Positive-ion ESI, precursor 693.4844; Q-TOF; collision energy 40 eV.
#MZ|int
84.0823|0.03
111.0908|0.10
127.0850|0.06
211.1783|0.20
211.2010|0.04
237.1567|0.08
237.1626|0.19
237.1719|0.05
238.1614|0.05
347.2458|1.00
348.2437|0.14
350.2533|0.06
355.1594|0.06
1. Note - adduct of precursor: [2M+H]+
2. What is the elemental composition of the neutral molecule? C19H30N4O2
3. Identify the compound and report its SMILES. O=C(NCCn1cccc1)NC1CCN(C(=O)C2CCCCC2)CC1
